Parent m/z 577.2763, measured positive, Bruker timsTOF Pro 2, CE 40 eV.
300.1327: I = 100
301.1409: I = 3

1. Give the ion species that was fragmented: [2M+Na]+
2. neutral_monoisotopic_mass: 277.1426
3. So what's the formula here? C14H19N3O3
